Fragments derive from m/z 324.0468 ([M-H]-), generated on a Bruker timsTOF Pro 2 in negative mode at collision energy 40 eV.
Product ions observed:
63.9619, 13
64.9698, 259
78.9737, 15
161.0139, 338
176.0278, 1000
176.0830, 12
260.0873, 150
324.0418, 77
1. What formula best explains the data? C15H16ClNO3S
2. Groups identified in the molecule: sulfonamide; benzene ring; aryl chloride
3. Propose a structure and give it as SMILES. C1(CNS(=O)(=O)c2ccc(Cl)c3ccccc23)CCCO1
